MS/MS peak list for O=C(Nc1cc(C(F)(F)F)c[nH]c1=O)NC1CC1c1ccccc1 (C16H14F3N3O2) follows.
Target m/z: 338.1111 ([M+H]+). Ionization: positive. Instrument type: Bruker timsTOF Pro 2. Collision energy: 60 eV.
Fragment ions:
91.0550/68; 115.0552/80; 117.0707/70; 141.0269/1000; 149.0329/102; 159.0173/89; 161.0327/144; 179.0432/242
Ion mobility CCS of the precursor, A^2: 168.7
